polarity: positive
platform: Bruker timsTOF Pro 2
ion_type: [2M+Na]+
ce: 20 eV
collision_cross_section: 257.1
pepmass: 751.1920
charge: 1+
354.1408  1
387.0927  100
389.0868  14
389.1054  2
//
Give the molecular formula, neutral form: C16H20N4O2S2.
